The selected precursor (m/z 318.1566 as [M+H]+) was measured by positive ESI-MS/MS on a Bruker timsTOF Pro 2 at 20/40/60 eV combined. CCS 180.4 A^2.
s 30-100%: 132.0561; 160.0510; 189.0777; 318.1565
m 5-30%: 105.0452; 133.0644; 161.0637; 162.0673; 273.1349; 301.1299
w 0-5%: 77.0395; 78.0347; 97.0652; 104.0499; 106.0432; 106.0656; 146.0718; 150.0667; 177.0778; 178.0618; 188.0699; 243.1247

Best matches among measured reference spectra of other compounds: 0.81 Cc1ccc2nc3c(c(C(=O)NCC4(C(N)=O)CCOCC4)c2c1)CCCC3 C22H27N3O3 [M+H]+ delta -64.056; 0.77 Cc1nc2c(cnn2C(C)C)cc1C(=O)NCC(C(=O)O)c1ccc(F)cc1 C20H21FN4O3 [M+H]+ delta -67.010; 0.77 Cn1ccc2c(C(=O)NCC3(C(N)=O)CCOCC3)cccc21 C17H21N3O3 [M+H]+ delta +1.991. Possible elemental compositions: C9H25Cl2N7O (-1.4 ppm), C15H19N5O3 (+1.7 ppm), C11H25ClFN3O4 (-7.7 ppm); 31 CHNOPSFCl formulas within 10 ppm. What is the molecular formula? C15H19N5O3. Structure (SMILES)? Cc1[nH]nc2ncc(C(=O)NCC3(C(N)=O)CCOCC3)cc12.
